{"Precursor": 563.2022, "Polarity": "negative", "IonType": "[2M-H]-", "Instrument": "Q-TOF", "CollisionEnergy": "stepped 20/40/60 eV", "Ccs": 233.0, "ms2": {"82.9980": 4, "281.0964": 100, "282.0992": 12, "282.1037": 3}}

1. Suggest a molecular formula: C13H18N2O3S
